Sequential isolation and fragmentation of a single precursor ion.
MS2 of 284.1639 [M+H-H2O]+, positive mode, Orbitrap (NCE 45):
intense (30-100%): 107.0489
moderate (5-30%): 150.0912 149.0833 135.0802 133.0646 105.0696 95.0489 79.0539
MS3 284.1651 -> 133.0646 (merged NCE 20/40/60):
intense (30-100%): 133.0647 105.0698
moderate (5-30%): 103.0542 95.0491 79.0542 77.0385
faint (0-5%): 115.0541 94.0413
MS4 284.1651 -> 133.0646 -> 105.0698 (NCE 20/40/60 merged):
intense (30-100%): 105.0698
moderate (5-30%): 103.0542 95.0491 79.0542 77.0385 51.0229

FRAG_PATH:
C18H22NO2+ -(C9H13NO)-> C9H9O+ -(CO)-> C8H9+
Empirical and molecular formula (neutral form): C18H23NO3
To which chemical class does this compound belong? Benzenoids > Benzene and substituted derivatives > Phenylpropanes
Which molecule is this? isoxsuprine
Proposed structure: CC(COc1ccccc1)NC(C)C(O)c1ccc(O)cc1
